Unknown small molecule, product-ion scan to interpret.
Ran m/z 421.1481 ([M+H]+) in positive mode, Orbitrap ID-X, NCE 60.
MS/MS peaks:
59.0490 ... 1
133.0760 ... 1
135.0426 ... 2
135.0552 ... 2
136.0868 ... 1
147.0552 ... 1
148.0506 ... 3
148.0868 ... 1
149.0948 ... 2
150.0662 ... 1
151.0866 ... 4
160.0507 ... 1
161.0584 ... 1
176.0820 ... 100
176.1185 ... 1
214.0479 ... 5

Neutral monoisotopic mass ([M+H]+): 421.1481 - 1.0073 = 420.1408 Da
Q: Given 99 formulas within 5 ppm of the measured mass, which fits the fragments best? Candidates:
C20H19F3N4O3 -0.2 ppm, 100%
C18H16N10O3 +0.3 ppm, 100%
C15H25N4O8P -0.4 ppm, 100%
C14H21FN6O8 +0.8 ppm, 100%
Fragment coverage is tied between C20H19F3N4O3 and C18H16N10O3; the assignment is C20H19F3N4O3 (-0.2 ppm, RDBE 12).
Main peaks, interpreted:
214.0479 C10H7F3NO+, loss of C10H13N3O2
176.0820 C9H10N3O+, loss of C11H10F3NO2
151.0866 C8H11N2O+, loss of C12H9F3N2O2
148.0506 C7H6N3O+, loss of C13H14F3NO2
Substructures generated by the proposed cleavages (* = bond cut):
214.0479 *c1nc(-c2ccccc2)oc1C(F)(F)F
176.0820 *CCN(C)c1ccc(NC(*)=O)cn1
148.0506 *C(=O)Nc1ccc(N(*)C)nc1
The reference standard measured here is DGAT1-IN-3, C20H19F3N4O3, COCCN(C)c1ccc(NC(=O)c2nc(-c3ccccc3)oc2C(F)(F)F)cn1.
